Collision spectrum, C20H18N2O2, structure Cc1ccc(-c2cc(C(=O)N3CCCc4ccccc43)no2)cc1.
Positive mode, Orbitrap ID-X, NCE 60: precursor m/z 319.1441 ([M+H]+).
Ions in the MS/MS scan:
LARGE (> 30 %): 91.0541, 119.0491, 132.0444, 132.0807, 133.0886, 160.0757 | MEDIUM (5–30 %): 103.0542, 104.0494, 109.0647, 119.0601, 130.0652
